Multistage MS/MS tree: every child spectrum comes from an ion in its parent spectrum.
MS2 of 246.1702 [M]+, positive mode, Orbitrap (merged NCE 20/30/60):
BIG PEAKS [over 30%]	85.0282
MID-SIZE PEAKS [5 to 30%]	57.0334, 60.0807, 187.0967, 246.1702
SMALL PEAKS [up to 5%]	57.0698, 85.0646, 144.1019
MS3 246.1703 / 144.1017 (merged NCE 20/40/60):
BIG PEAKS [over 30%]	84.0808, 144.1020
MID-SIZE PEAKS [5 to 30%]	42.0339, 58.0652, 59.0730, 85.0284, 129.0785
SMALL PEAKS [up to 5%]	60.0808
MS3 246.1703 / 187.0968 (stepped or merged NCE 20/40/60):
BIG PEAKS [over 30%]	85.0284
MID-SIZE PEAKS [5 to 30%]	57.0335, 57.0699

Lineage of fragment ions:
C12H24NO4+, minus C5H10O2 gives C7H14NO2+
C12H24NO4+, minus C3H9N gives C9H15O4+
Q: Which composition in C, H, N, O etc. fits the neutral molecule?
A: C12H24NO4+
Q: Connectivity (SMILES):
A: CCCCC(=O)OC(CC(=O)O)C[N+](C)(C)C
Q: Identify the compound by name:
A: Valerylcarnitine
